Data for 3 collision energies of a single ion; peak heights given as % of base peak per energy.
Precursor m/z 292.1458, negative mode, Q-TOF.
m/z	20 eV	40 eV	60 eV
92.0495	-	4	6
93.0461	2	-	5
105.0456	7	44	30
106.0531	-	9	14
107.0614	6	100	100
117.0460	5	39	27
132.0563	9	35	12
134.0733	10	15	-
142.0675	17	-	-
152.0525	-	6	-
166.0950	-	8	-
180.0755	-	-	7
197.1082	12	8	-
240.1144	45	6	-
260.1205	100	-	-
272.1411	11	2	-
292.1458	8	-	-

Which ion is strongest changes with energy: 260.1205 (C14H15FN3O-) at the low end, 107.0614 (C6H7N2-) at the high end.
Adduct	[M-H]-
Formula	C15H20FN3O2
Smiles	COC1CC(c2ncc[nH]2)N(C(=O)C(F)=C2CCCC2)C1
